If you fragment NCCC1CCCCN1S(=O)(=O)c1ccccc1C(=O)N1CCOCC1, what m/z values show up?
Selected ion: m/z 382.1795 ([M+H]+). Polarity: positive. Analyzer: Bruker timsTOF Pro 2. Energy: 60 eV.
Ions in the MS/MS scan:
'168.996','1.00'; '105.034','0.69'; '77.039','0.47'; '210.022','0.41'; '254.048','0.31'; '165.996','0.25'; '102.034','0.20'; '146.060','0.20'; '95.086','0.18'; '120.045','0.14'; '120.021','0.14'; '153.000','0.14'; '86.060','0.14'; '85.052','0.13'; '91.054','0.12'; '196.006','0.10'
